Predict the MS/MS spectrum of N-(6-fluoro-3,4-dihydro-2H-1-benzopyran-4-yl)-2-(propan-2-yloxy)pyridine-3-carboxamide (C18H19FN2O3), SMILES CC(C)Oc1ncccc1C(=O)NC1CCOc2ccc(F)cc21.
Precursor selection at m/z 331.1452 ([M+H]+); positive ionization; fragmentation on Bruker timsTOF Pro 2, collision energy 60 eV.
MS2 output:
Minor (0-5%): 133.045 [C9H6F+],121.045 [C8H6F+],109.045 [C7H6F+],102.046 [C8H6+],97.045 [C6H6F+],66.034 [C4H4N+]. Moderate (5-30%): 151.056 [C9H8FO+],94.029 [C5H4NO+]. Major (30-100%): 123.061 [C8H8F+],122.024 [C6H4NO2+],103.055 [C8H7+],77.039 [C6H5+].
Collision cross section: 178.6
